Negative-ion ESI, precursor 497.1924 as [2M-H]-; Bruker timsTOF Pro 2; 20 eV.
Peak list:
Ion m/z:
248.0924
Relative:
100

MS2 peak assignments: 248.0924 C13H14NO4-
From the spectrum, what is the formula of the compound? C13H15NO4
Please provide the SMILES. COc1ccc(C2C(C(=O)O)CC(=O)N2C)cc1
